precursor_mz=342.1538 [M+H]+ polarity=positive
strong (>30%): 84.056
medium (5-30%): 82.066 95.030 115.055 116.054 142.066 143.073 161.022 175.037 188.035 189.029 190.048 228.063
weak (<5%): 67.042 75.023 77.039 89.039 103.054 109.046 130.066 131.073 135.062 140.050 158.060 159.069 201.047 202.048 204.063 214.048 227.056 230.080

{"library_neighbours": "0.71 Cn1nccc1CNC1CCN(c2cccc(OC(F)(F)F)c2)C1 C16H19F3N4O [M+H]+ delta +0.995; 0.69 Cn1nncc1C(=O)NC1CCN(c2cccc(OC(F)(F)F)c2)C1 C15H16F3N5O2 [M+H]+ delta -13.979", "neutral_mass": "341.1463", "candidate_formulas": "C7H20ClF4N9 (-0.3 ppm), C15H18F3N5O (+0.5 ppm), C14H29Cl2N3S (+1.8 ppm), C20H23NO2S (+4.6 ppm), C9H20F5N5O3 (-6.2 ppm); 45 CHNOPSFCl formulas within 10 ppm", "formula": "C15H18F3N5O", "precursor_ion": "C15H19F3N5O+", "fragments": "228.063 C11H9F3NO+; 175.037 C8H6F3O+; 115.055 C9H7+; 84.056 C3H6N3+; 82.066 C5H8N+", "groups": "secondary amine, aniline nitrogen, benzene ring, pyrrolidine, trifluoromethyl", "smiles": "Cn1nncc1CNC1CCN(c2cccc(OC(F)(F)F)c2)C1", "instrument": "Bruker timsTOF Pro 2", "collision_energy": "60 eV", "ccs": "167.4"}
